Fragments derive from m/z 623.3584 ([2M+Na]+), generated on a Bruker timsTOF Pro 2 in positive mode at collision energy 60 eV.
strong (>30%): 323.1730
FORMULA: C18H24N2O2
PRECURSOR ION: C36H48N4NaO4+
FRAGMENTS: 323.1730 C18H24N2NaO2+
SMILES: COC1(CC(=O)NCCc2c[nH]c3c(C)cccc23)CCC1
NAME: 2-(1-methoxycyclobutyl)-N-[2-(7-methyl-1H-indol-3-yl)ethyl]acetamide
